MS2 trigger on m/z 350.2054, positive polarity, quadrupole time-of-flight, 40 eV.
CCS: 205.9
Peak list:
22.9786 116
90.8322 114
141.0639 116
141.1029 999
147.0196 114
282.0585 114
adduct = [M+H]+
neutral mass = 349.1977
candidate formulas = C16H26F3N3O2 (+1.2 ppm), C14H23N9O2 (+1.9 ppm), C12H28N7O3P (-2.9 ppm), C11H27N9O2S (-7.8 ppm), C15H32N3O2PS (+8.1 ppm); 29 CHNOPSFCl formulas within 10 ppm
formula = C16H26F3N3O2
fragments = 141.1029 C7H13N2O+
rdbe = 4
groups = amide; secondary amine; piperidine; trifluoromethyl
smiles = CC(=O)NC1CCC(NC2CCC(C(F)(F)F)N(C(C)=O)C2)CC1
name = N-(4-{[1-acetyl-6-(trifluoromethyl)piperidin-3-yl]amino}cyclohexyl)acetamide
